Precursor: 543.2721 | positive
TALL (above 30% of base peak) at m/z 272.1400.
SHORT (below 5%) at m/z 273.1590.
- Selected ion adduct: [2M+H]+
- Provide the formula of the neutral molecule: C15H17N3O2
- Which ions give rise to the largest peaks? 272.1400 C15H18N3O2+
- Instrument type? Bruker timsTOF Pro 2
- Energy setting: 20 eV
- CCS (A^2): 226.8
